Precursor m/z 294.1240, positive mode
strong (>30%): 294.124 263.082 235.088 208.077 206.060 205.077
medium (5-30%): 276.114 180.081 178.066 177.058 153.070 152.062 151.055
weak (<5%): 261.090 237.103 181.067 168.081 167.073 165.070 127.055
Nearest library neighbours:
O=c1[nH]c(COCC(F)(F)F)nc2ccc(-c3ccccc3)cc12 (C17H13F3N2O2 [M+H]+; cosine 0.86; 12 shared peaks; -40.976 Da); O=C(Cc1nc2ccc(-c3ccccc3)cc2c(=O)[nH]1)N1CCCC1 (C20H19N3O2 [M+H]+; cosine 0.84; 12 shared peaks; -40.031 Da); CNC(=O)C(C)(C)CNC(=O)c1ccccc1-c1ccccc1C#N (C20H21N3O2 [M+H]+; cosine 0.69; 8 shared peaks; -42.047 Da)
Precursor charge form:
[M+H]+
What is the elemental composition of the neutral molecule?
C17H15N3O2
Sum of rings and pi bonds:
12
Does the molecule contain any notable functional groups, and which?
amide; benzene ring; pyrimidine
Inferred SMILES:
c1cccc(-c2ccc3nc(CC(=O)NC)[nH]c(=O)c3c2)c1
Which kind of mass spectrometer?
Bruker timsTOF Pro 2
Energy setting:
stepped 20/40/60 eV
Collision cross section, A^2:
171.0
